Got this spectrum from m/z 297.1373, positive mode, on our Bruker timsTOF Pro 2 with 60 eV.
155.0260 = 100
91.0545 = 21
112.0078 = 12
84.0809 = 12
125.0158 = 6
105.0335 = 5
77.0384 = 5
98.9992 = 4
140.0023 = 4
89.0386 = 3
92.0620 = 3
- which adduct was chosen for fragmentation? [M+H]+
- Determine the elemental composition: C15H21ClN2O2
- Which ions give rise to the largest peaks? 155.0260 C8H8ClO+; 112.0078 C6H5Cl+; 91.0545 C7H7+
- Structure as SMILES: COc1ccc(CC(=O)N(C)C2CCNCC2)c(Cl)c1
